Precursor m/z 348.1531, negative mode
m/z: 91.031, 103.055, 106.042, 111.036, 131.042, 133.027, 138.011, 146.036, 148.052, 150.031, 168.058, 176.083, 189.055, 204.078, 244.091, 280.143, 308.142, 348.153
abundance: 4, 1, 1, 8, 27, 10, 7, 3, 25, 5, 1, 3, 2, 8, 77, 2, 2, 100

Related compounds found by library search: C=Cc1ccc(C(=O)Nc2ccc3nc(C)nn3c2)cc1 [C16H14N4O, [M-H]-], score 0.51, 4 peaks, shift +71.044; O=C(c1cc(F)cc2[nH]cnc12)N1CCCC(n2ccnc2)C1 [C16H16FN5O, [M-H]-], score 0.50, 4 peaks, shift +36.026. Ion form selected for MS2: [M-H]-. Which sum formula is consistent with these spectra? C18H21F2N3O2. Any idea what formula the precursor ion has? C18H20F2N3O2-. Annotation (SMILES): CCC1(CNC(=O)c2cnn(C)c2C(F)F)OCCc2ccccc21. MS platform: Bruker timsTOF Pro 2. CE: stepped 20/40/60 eV. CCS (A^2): 181.9.
